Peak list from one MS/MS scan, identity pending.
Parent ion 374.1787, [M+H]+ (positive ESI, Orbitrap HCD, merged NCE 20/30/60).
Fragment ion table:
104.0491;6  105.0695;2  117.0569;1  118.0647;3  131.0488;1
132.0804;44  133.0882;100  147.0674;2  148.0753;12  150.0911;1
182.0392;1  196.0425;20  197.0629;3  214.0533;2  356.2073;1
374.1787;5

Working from [M+H]+: M = 374.1787 - 1.0073 = 373.1714 Da.
Exam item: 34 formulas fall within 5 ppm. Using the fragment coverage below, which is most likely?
C19H21F2N5O 0.0 ppm, 100%
C21H27NO3S +0.7 ppm, 100%
C14H27N7OS2 -1.1 ppm, 100%
C13H23N7O6 +1.2 ppm, 100%
C21H25ClFN3 -1.8 ppm, 100%
Fragment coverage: C21H27NO3S equals C13H23N7O6. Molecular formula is C21H27NO3S (+0.7 ppm, RDBE 9).
Identify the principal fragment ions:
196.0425 C9H10NO2S+, loss of C12H18O
133.0882 C9H11N+, loss of C12H17O3S
132.0804 C9H10N+, loss of C12H18O3S
104.0491 C7H6N+, loss of C14H22O3S
Substructure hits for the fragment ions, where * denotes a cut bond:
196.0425 *S(=O)(=O)N1CCCc2ccccc21
133.0882 *N1CCCc2ccccc21
132.0804 *N1CCCc2ccccc21
Identification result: 2-(3,4-dihydro-1(2H)-quinolinylsulfonyl)-4-isopropyl-5-methylphenyl ethyl ether (C21H27NO3S) with SMILES CCOc1cc(C)c(C(C)C)cc1S(=O)(=O)N1CCCc2ccccc21.
